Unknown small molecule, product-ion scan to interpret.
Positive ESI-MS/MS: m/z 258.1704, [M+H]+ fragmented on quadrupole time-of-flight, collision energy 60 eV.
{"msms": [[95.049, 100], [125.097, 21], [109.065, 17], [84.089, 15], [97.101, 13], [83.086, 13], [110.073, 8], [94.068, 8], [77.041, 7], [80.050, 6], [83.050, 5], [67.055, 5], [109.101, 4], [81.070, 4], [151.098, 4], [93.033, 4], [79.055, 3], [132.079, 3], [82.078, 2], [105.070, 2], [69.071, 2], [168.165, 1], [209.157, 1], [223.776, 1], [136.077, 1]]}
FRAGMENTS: 125.097 C8H13O+; 110.073 C7H10O+; 109.065 C7H9O+; 97.101 C7H13+; 83.086 C6H11+
FORMULA: C13H23NO4
RDBE: 3
GROUPS: carboxylic acid, amide, methoxy
SMILES: COCCC(NC(=O)C1C(C)(C)C1(C)C)C(=O)O
NAME: 4-methoxy-2-[(2,2,3,3-tetramethylcyclopropyl)formamido]butanoic acid
